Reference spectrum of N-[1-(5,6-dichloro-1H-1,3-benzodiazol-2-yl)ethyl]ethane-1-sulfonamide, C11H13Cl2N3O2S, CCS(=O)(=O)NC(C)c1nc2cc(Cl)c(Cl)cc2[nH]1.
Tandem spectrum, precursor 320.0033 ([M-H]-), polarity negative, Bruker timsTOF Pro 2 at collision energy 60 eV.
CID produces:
61.970 37 NOS-
78.972 476
79.980 710 H2NO2S-
86.002 41
108.012 340 C2H6NO2S-
113.014 35 C7HN2-
121.980 159
139.030 70 C9H3N2-
140.025 24
147.983 67 C7HClN2-
148.991 108 C7H2ClN2-
175.007 999 C9H4ClN2-
184.967 191 C7H3Cl2N2-
210.983 818 C9H5Cl2N2-
